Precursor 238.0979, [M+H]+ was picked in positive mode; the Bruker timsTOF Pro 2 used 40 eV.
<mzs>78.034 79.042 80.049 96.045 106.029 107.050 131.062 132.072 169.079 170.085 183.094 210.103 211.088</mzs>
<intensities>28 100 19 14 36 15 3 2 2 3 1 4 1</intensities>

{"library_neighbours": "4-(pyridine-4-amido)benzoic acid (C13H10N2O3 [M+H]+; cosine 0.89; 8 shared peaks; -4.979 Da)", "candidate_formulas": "C14H11N3O (+1.7 ppm), C13H16ClNO (-6.0 ppm), C9H11F4N3 (+7.2 ppm), C7H8FN9 (+8.2 ppm); 9 CHNOPSFCl formulas within 10 ppm", "formula": "C14H11N3O", "fragments": "106.029 C6H4NO+, 79.042 C5H5N+, 78.034 C5H4N+", "groups": "amide, nitrile, benzene ring, pyridine", "smiles": "N#CCc1ccc(NC(=O)c2ccncc2)cc1"}
